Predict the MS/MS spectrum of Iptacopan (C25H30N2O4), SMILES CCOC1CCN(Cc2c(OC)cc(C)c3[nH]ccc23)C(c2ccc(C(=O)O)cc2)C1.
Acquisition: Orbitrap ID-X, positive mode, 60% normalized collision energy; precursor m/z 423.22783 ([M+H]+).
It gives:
<MZ>144.08070 174.09151 146.09633 162.09132 172.08713</MZ>
<int>100 60 12 7 6</int>
<ann>"C10H10N+" "C11H12NO+" "C10H12N+" "C10H12NO+" ""</ann>
